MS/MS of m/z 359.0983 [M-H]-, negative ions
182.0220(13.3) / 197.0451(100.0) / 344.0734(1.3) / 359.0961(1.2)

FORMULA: C15H20O10
NEUTRAL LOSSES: C6H10O5 (an anhydrohexose) to 197.0451
SMILES: COc1cc(C(=O)OC2OC(CO)C(O)C(O)C2O)cc(O)c1OC
NAME: [3,4,5-trihydroxy-6-(hydroxymethyl)oxan-2-yl] 3-hydroxy-4,5-dimethoxybenzoate
INSTRUMENT: Orbitrap ID-X
COLLISION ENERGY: NCE 20%
